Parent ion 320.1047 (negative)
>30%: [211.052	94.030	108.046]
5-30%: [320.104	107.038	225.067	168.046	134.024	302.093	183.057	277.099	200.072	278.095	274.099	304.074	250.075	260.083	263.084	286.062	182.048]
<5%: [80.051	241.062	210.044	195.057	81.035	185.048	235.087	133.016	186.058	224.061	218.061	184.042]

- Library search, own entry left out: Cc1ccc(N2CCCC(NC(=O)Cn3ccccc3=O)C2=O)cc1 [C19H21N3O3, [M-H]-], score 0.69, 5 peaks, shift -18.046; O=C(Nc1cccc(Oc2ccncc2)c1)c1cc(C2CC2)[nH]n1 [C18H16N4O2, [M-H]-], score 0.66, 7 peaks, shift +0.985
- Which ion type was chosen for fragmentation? [M-H]-
- Best-fit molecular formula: C18H15N3O3
- Present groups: amide, benzene ring, pyridine
- Proposed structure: Cn1cc(C(=O)Nc2cccc(Oc3ccncc3)c2)ccc1=O
- What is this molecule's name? 1-methyl-6-oxo-N-[3-(pyridin-4-yloxy)phenyl]-1,6-dihydropyridine-3-carboxamide
- Which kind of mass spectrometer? Bruker timsTOF Pro 2
- Which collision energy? 40 eV
- Collision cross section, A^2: 183.7
